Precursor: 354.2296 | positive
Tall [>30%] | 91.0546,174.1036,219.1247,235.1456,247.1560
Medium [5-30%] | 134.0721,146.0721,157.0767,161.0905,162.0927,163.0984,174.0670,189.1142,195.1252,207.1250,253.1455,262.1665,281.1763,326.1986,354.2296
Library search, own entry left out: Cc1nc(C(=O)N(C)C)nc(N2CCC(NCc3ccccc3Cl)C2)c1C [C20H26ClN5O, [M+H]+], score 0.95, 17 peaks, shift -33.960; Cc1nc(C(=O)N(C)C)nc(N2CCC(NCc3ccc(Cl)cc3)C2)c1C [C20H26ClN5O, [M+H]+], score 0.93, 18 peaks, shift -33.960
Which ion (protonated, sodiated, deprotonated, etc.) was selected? [M+H]+
Possible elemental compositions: C20H27N5O (+2.2 ppm), C18H32N3O2P (-2.5 ppm), C16H32FNO6 (+2.7 ppm); 22 CHNOPSFCl formulas within 10 ppm
Formula: C20H27N5O
PRECURSOR_FORMULA: C20H28N5O+
Structure, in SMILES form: C1CC(NCc2ccccc2)CN1c1nc(C(=O)N(C)C)nc(C)c1C
Instrument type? Bruker timsTOF Pro 2
Collision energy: 40 eV
Collision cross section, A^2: 186.4
